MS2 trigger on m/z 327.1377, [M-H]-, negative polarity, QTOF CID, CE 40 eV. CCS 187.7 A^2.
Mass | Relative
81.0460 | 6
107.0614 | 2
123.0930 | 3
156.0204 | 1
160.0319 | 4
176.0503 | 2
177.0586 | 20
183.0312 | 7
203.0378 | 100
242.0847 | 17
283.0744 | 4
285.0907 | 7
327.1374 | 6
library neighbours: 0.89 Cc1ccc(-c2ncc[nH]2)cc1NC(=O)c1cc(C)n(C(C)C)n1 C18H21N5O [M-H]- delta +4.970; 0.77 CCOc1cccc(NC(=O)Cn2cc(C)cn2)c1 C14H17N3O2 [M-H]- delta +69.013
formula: C16H17FN6O
fragments: 285.0907 C13H10FN6O-, 203.0378 C9H4FN4O-, 177.0586 C8H6FN4-
groups: amide; benzene ring; pyrazole; aryl fluoride
smiles: c1(NC(=O)c2cc(C)n(C(C)C)n2)ccc(F)c(-c2nc[nH]n2)c1
